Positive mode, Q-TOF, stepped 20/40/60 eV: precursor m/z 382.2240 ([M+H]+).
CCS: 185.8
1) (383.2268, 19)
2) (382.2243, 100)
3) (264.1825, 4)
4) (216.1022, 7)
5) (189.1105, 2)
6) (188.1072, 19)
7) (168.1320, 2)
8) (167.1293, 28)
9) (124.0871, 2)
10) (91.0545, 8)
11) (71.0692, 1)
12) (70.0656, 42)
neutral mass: 381.2165
formula: C21H27N5O2
smiles: Cn1ccnc1N1CCN(C(=O)C2CCCN2C(=O)Cc2ccccc2)CC1
